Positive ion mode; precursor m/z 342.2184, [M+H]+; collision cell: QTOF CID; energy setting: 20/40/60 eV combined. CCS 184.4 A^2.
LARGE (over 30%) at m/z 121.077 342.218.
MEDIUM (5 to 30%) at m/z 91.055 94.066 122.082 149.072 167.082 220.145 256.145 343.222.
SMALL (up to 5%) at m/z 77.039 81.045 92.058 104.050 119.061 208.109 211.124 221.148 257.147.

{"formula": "C20H27N3O2", "rdbe": "9", "groups": "amide, alcohol, benzene ring, imidazole", "smiles": "c1ncc2n1CCC(C(=O)N(Cc1ccccc1)C(CO)C(C)C)C2"}
